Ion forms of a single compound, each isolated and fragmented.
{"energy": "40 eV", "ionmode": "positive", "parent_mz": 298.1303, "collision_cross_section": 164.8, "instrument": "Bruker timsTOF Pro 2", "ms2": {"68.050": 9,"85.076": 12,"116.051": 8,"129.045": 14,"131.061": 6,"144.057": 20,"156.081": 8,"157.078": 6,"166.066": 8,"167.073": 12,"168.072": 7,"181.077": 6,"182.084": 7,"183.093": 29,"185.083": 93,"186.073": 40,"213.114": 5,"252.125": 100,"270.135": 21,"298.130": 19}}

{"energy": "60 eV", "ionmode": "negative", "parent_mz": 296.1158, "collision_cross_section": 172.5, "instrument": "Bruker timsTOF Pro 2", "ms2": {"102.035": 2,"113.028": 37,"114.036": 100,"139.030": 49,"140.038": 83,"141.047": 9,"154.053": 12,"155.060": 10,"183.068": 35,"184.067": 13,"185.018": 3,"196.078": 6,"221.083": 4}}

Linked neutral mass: 297.1230 from 298.1303 as [M+H]+; 297.1231 from 296.1158 as [M-H]-
FORMULA	C15H15N5O2
FRAGMENTS	from the [M-H]- precursor, 221.083 C13H9N4-; 183.068 C10H7N4-
SMILES	Cc1nnc2c3ccccc3c(N3CCCC3C(=O)O)nn12
